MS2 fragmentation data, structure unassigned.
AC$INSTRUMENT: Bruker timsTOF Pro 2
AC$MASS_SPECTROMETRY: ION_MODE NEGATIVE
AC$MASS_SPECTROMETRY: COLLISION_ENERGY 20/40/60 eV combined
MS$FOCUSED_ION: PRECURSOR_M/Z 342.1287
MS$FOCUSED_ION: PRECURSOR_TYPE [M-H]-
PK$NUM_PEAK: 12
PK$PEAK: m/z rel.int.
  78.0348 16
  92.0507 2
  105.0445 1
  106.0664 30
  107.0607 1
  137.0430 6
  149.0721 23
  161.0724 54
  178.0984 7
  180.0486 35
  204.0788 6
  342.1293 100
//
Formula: C18H21N3O2S
Smiles: Cc1ccc(C2CC2C(=O)NCCC(=O)NCc2cccnc2)s1
